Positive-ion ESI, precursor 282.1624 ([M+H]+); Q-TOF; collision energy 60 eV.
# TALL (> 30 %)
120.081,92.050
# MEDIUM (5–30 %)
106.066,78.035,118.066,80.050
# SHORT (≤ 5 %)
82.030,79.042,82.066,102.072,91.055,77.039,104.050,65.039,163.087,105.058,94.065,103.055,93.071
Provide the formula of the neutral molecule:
C14H20FN3O2
Best-matching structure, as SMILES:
C1C(F)CN(C(=O)NCC(C)c2ccccn2)C1CO
